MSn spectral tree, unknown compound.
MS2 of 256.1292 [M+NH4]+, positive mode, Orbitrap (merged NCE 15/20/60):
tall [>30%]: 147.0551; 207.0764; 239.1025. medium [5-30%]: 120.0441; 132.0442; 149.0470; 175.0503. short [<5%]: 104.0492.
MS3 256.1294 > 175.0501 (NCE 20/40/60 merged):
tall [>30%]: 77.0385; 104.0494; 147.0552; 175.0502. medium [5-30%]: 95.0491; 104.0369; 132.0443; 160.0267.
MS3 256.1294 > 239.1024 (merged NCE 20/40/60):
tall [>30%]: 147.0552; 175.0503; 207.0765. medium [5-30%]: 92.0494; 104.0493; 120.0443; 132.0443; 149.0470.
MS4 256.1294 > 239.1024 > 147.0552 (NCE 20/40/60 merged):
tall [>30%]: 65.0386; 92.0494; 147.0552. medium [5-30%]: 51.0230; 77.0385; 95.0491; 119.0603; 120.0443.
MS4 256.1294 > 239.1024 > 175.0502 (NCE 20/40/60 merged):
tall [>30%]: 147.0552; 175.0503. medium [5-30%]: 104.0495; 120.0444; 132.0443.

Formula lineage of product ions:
C11H18N3O4+ -(C2H11NO2)-> C9H7N2O2+
C11H18N3O4+ -(H3N)-> C11H15N2O4+ -(C3H8O3)-> C8H7N2O+
C11H18N3O4+ -(H3N)-> C11H15N2O4+ -(C2H8O2)-> C9H7N2O2+
Formula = C11H14N2O4
Class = Benzenoids / Benzene and substituted derivatives
Smiles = COC(=O)Nc1ccc(C)c(NC(=O)OC)c1
Name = Obtucarbamate A
